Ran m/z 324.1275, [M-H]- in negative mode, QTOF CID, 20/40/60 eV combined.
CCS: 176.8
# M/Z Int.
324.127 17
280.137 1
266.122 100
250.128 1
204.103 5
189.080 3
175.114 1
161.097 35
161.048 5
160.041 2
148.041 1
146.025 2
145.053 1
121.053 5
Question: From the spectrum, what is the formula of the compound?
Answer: C16H23NO4S
Question: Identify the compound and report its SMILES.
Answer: CCSC(C(=O)Nc1ccc(OCC(=O)O)cc1C)C(C)C
